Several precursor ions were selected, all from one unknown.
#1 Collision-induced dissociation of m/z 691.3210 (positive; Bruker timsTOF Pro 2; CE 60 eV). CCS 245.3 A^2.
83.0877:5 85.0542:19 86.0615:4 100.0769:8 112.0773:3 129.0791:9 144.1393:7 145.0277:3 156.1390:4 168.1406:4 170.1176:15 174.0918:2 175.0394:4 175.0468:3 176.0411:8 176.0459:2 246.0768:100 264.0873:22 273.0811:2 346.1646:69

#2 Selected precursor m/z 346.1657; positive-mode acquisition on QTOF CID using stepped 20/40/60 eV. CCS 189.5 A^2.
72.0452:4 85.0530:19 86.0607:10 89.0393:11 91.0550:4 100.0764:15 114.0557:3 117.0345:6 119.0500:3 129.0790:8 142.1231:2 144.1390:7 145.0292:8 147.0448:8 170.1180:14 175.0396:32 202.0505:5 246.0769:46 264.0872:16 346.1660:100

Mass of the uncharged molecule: 345.1569 from 691.3210 as [2M+H]+; 345.1584 from 346.1657 as [M+H]+.
Question: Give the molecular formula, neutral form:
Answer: C19H23NO5
Question: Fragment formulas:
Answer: from the [2M+H]+ precursor, 346.1646 C19H24NO5+; 264.0873 C13H14NO5+; 246.0768 C13H12NO4+; 170.1176 C9H16NO2+; 85.0542 C4H7NO+
Question: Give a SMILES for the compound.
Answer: CC(C)CC1COCCN1C(=O)COc1ccc2ccc(=O)oc2c1
